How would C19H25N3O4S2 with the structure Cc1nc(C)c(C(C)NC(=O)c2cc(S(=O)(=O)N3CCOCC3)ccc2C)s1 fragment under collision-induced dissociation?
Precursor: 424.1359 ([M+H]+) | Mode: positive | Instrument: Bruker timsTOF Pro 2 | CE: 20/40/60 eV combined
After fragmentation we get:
Abundant, >30%: 424.137 [C19H26N3O4S2+], 140.053 [C7H10NS+]. Less abundant, 5-30%: 114.038 [C5H8NS+], 99.026, 119.050 [C8H7O+], 268.064 [C12H14NO4S+], 155.065 [C7H11N2S+], 142.052. Low abundance, <5%: 274.114, 183.012 [C8H7O3S+], 86.060 [C4H8NO+], 139.045 [C7H9NS+].
